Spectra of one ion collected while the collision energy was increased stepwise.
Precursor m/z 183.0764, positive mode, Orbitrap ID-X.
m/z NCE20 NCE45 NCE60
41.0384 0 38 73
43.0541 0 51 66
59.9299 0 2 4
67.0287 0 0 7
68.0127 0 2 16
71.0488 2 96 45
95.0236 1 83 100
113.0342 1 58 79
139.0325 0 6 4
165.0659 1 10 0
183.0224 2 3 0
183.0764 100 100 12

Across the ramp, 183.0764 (C8H11N2O3+) is the base peak at the low end and 95.0236 (C4H3N2O+) at the high end.
- In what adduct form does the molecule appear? [M+H]+
- Assign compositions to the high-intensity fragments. 113.0342 C4H5N2O2+; 95.0236 C4H3N2O+; 71.0488 C4H7O+; 43.0541 C3H7+; 41.0384 C3H5+
- Give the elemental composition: C8H10N2O3
- SMILES: O=C(O)c1cn(C2CCOC2)cn1
